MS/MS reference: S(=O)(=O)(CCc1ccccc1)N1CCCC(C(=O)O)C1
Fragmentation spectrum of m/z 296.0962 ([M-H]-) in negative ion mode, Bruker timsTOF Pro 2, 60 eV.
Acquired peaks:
S [above 30% of base peak]: 63.9636 [O2S-]. M [5-30%]: 64.9712 [HO2S-] 128.0709 [C6H10NO2-]. W [below 5%]: 88.9949 [C2H3NOS-].
